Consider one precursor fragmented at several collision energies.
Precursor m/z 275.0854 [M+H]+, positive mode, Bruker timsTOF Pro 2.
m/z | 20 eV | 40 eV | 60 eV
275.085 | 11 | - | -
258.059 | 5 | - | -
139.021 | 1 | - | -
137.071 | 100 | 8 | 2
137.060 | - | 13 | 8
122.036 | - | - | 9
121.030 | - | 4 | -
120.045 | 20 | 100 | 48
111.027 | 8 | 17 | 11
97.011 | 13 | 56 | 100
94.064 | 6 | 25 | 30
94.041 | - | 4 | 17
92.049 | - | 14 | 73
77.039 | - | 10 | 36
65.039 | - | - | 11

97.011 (C5H5S+) becomes the base peak at high energy, while 137.071 (C7H9N2O+) holds that role at low energy.
fragments	137.071 C7H9N2O+, 120.045 C7H6NO+, 111.027 C6H7S+, 97.011 C5H5S+, 94.064 C6H8N+, 92.049 C6H6N+, 77.039 C6H5+
formula	C14H14N2O2S
smiles	NC(=O)c1ccc(NC(=O)CCc2ccsc2)cc1
